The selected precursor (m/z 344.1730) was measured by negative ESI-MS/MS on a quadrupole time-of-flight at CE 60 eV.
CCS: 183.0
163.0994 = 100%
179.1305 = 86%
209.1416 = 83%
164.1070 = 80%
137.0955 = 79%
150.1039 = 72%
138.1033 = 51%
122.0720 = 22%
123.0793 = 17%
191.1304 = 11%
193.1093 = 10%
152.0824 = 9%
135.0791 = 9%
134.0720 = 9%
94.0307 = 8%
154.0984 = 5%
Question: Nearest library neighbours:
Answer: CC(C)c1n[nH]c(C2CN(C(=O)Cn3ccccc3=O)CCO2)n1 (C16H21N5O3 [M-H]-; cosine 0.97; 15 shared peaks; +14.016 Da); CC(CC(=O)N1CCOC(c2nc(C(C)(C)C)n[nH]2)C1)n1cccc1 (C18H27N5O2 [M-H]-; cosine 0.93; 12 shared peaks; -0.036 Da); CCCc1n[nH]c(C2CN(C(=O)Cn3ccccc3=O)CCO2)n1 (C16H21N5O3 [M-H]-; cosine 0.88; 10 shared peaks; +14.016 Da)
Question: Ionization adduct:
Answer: [M-H]-
Question: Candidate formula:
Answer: C17H23N5O3
Question: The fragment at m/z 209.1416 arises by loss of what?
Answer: C7H5NO2
Question: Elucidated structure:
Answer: CC(C)(C)c1n[nH]c(C2CN(C(=O)Cn3ccccc3=O)CCO2)n1
Question: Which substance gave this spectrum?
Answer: 1-{2-[2-(3-tert-butyl-1H-1,2,4-triazol-5-yl)morpholin-4-yl]-2-oxoethyl}-1,2-dihydropyridin-2-one
